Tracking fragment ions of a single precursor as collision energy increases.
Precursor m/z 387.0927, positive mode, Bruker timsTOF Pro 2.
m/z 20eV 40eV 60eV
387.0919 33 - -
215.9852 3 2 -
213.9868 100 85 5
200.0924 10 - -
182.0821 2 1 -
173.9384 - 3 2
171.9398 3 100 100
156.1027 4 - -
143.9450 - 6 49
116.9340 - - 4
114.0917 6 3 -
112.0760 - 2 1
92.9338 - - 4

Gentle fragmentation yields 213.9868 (C8H9BrNO+) as the main ion, while stronger fragmentation makes 171.9398 (C5H3BrNO+) the main ion.
- What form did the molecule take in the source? [M+H]+
- Annotate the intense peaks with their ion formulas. 213.9868 C8H9BrNO+, 171.9398 C5H3BrNO+, 143.9450 C4H3BrN+
- State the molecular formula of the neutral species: C16H23BrN2O4
- Assigned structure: c1c(Br)cc(C(=O)N(CCC(=O)O)CC2CCCO2)n1C(C)C
